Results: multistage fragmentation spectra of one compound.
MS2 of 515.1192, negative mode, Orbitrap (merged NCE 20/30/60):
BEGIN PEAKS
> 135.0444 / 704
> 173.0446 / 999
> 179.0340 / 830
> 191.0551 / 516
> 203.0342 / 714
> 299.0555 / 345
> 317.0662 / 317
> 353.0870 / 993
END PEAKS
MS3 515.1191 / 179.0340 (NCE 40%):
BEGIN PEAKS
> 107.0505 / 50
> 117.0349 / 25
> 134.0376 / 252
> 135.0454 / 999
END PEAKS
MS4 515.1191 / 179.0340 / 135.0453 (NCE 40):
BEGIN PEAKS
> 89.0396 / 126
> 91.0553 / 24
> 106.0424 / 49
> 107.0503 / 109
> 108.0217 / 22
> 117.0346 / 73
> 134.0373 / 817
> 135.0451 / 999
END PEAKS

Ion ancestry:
C25H23O12-, minus C16H16O8 gives C9H7O4-, minus CO2 gives C8H7O2-
Question: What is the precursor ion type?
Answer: [M-H]-
Question: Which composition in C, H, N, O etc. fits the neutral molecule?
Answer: C25H24O12
Question: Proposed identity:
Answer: 1,4-Dicaffeoylquinic acid
Question: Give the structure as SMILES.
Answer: O=C(C=Cc1ccc(O)c(O)c1)OC1C(O)CC(OC(=O)C=Cc2ccc(O)c(O)c2)(C(=O)O)CC1O
